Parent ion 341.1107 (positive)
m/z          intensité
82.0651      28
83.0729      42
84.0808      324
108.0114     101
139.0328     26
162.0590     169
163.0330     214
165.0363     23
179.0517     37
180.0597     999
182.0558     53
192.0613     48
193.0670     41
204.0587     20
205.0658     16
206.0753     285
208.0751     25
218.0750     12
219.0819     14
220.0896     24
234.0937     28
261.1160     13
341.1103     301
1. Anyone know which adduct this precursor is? [M+H]+
2. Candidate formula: C14H20N4O2S2
3. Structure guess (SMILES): Cc1nc(NC2CCN(S(C)(=O)=O)CC2)c2c(C)csc2n1
4. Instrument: Bruker timsTOF Pro 2
5. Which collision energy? 40 eV
6. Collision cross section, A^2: 176.0
